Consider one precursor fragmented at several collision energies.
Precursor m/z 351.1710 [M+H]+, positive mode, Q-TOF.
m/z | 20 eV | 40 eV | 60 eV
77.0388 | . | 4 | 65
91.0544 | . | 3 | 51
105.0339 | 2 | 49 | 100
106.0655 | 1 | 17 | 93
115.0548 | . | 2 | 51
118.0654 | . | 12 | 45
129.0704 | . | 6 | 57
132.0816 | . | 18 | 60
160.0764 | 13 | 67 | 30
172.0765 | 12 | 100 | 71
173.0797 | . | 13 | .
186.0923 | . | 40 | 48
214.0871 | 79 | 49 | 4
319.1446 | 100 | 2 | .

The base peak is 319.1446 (C20H19N2O2+) when the collision energy is low and 105.0339 (C7H5O+) when it is high.
What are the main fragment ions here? 319.1446 C20H19N2O2+; 214.0871 C13H12NO2+; 186.0923 C12H12NO+; 172.0765 C11H10NO+; 160.0764 C10H10NO+; 132.0816 C9H10N+; 118.0654 C8H8N+; 106.0655 C7H8N+. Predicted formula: C21H22N2O3. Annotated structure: COCc1ccccc1NC(=O)CCCc1ncc(-c2ccccc2)o1.
